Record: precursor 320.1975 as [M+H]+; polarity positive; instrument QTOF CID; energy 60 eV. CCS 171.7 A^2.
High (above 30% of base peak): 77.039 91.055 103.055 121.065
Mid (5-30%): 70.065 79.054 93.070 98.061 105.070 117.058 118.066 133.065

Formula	C17H25N3O3
Smiles	CC(C)NC(=O)NCCc1ccc(OCC(=O)NC2CC2)cc1
